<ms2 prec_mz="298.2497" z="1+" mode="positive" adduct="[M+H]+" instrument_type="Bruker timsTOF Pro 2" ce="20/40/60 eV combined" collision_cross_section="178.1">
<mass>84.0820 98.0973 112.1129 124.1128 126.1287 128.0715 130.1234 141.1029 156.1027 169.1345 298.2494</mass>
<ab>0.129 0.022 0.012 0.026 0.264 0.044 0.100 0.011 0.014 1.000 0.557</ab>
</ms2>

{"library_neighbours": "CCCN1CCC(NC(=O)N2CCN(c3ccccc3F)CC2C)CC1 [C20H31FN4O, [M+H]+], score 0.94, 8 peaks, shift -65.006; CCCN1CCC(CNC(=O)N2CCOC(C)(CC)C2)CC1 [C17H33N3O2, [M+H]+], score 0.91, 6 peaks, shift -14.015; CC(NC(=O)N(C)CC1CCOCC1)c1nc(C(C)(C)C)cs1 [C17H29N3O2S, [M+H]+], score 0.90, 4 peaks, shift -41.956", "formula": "C16H31N3O2", "diagnostic_ions": "84.0820 = tetrahydropyridinium (piperidine type)", "smiles": "CCCN1CCC(NC(=O)N2CCC(OCC)CC2)CC1"}
